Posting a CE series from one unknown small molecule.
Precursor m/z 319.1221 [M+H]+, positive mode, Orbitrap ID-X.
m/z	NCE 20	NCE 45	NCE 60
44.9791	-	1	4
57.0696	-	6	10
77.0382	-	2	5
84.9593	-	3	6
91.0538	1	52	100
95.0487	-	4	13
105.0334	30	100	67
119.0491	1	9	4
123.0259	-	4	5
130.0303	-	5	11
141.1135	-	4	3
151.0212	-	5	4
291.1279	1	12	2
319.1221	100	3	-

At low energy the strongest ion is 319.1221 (C15H19N4O2S+), but at high energy 91.0538 (C7H7+) outgrows it.
Fragments: 291.1279 C14H19N4OS+; 130.0303 C3H6N4S+; 105.0334 C7H5O+; 91.0538 C7H7+
Formula: C15H18N4O2S
Smiles: CC(C)(C)c1nnc(SCC(=O)c2ccccc2)n(N)c1=O
